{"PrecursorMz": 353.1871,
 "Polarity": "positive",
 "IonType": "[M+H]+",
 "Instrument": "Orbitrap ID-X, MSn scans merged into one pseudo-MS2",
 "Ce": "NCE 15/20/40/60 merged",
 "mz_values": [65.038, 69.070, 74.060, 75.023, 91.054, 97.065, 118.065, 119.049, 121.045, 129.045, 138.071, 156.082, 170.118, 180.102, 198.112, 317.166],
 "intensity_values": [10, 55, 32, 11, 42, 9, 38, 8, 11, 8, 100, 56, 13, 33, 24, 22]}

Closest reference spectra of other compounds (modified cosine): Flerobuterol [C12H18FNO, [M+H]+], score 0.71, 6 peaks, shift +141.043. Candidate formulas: C18H25FN2O4 (0.0 ppm), C11H25FN8O2S (-2.0 ppm), C12H29N6O2PS (-3.4 ppm); 24 CHNOPSFCl formulas within 5 ppm. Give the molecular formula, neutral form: C18H25FN2O4. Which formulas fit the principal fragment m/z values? 156.082 C8H11FNO+, 138.071 C8H9FN+, 118.065 C8H8N+, 91.054 C7H7+, 69.070 C5H9+. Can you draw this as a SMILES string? CC(O)C(NC(=O)C1CCCC1)C(=O)NCC(O)c1ccccc1F.
